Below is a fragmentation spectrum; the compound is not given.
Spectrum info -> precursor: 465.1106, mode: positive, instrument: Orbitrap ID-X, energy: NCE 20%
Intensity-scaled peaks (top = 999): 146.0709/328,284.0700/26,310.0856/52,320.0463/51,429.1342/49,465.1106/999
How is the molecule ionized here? [M+H]+. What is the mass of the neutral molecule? 464.1031. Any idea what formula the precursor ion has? C22H19Cl2N8+. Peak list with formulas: 429.1342 C22H18ClN8+; 320.0463 C14H12Cl2N5+; 310.0856 C16H13ClN5+; 146.0709 C8H8N3+. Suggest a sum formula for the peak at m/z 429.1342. C22H18ClN8+. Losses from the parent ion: ClH (hydrogen chloride) to 429.1342. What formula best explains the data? C22H18Cl2N8. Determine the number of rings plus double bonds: 17. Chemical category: Organoheterocyclic compounds > Diazines > Pyrimidines and pyrimidine derivatives. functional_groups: nitrile, benzene ring, pyridine, imidazole, pyrimidine, aryl chloride. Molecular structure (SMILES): Cc1cnc(-c2cnc(NCCNc3ccc(C#N)cn3)nc2-c2ccc(Cl)cc2Cl)[nH]1.
